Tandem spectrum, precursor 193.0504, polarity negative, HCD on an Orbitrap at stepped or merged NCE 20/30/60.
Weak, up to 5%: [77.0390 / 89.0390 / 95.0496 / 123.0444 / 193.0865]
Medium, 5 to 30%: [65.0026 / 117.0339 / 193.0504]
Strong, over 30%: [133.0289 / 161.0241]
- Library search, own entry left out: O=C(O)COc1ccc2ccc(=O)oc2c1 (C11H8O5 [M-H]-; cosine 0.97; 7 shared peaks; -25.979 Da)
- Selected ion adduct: [M-H]-
- exact_mass_neutral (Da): 194.0579
- State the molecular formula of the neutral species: C10H10O4
- Which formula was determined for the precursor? C10H9O4-
- Main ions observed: 161.0241 C9H5O3-; 133.0289 C8H5O2-; 117.0339 C8H5O-; 95.0496 C6H7O-; 89.0390 C7H5-; 65.0026 C4HO-
- Candidate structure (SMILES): COC(=O)C=Cc1cc(O)ccc1O
- Known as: Methyl 2,5-dihydroxycinnamate
- Producer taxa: Murraya paniculata, Azadirachta indica
